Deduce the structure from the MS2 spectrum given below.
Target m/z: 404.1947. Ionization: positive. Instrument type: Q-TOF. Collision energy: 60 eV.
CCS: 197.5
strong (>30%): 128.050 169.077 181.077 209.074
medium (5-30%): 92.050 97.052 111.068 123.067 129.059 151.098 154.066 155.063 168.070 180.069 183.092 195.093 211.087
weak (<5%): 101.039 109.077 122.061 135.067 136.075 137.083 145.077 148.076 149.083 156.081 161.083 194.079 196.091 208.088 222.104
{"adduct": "[M+H]+", "neutral_mass": "403.1869", "precursor_ion": "C20H22N9O+", "fragments": "151.098 C7H11N4+; 129.059 C9H7N+; 128.050 C9H6N+", "formula": "C20H21N9O", "rdbe": "15", "smiles": "Cc1c(C(=O)N2CCC(c3nnc(N)[nH]3)CC2)nnn1-c1cccc2cccnc12"}
